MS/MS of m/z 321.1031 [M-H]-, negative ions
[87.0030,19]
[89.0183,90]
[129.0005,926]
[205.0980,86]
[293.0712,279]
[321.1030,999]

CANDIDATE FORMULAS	C9H21F2N2O6P (-0.5 ppm), C14H18N4O3S (+1.3 ppm), C12H20FN2O5P (+3.1 ppm), C12H23N2O4PS (-3.8 ppm), C9H18F4N4O2S (+5.3 ppm); 61 CHNOPSFCl formulas within 10 ppm
FORMULA	C14H18N4O3S
SMILES	CCOc1cccc(CNC(=O)CSc2n[nH]c(=O)n2C)c1
INSTRUMENT	Bruker timsTOF Pro 2
COLLISION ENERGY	20 eV
CCS	173.6
